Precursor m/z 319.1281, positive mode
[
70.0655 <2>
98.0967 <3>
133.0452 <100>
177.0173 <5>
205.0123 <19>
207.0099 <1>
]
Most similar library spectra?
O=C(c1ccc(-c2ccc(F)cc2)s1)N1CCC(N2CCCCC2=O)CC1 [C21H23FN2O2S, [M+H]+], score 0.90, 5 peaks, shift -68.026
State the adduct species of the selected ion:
[M+H]+
Formulas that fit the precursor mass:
C10H19N6O4P (+0.9 ppm), C14H20F2N2O2S (-1.7 ppm), C17H19FN2OS (+1.9 ppm); 54 CHNOPSFCl formulas within 10 ppm
Provide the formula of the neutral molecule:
C17H19FN2OS
Assigned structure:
c1(-c2ccc(F)cc2)ccc(C(=O)NC2CCN(C)CC2)s1
What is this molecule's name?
5-(4-fluorophenyl)-N-(1-methylpiperidin-4-yl)thiophene-2-carboxamide
Instrument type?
Bruker timsTOF Pro 2
Collision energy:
60 eV
CCS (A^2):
179.8
